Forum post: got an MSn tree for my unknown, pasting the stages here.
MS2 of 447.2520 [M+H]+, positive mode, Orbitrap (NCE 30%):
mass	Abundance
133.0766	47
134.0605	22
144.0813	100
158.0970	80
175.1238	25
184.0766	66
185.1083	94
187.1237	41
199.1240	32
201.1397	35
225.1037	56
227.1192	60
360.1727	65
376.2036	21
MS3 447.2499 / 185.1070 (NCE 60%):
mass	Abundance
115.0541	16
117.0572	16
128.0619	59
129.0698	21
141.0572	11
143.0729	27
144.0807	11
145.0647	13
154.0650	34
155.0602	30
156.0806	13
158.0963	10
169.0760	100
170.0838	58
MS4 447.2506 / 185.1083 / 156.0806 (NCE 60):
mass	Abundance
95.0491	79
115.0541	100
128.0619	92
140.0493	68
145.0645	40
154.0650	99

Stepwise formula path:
C25H31N6O2+, minus C13H18N4O2 gives C12H13N2+, minus CH3N gives C11H10N+
1. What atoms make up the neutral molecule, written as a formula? C25H30N6O2
2. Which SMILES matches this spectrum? Cc1cc(C(=O)NC(C)C)ccc1NC(=O)c1nnn(-c2cccc3c2CCN(C)C3)c1C
